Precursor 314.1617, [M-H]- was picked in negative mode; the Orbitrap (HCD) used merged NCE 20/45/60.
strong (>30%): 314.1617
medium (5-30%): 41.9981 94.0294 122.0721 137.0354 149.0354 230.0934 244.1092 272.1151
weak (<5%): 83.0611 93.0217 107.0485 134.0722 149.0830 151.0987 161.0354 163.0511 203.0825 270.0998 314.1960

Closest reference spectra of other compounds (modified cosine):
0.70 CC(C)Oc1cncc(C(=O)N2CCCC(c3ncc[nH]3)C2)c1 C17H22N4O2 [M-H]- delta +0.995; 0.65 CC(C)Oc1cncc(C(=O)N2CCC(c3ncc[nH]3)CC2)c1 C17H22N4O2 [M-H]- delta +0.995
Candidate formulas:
C13H25ClF3N3 (+0.2 ppm), C12H26FNO7 (-1.1 ppm), C16H21N5O2 (-1.7 ppm), C9H26FN7S2 (+4.6 ppm); 12 CHNOPSFCl formulas within 5 ppm
Molecular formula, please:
C16H21N5O2
Which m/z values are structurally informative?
41.9981 = cyanate
Deduced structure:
CC(C)n1cnnc1C1CCN(C(=O)c2cncc(O)c2)CC1
